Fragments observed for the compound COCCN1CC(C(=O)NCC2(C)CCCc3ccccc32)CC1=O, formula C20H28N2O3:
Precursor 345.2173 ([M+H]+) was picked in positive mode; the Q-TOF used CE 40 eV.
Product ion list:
strong (>30%): 110.0606 117.0705 159.1175 313.1919
medium (5-30%): 82.0659 88.0767 115.0552 126.0558 155.0821
weak (<5%): 91.0550 100.0398 112.0402 131.0861 138.0553 185.1337
